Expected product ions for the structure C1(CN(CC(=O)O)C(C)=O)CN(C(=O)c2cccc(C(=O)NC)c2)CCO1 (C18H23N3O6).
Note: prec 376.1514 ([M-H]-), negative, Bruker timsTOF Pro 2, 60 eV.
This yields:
strong, above 30% of base peak: 134.061 [C8H8NO-] | medium, 5-30%: 72.044 [C3H6NO-]; 77.039 [C6H5-]; 121.029 [C7H5O2-]; 146.061 [C9H8NO-]; 162.056 [C9H8NO2-]; 178.051 [C9H8NO3-] | weak, below 5%: 158.061 [C10H8NO-]; 188.058; 219.077 [C11H11N2O3-]
Collision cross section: 182.8
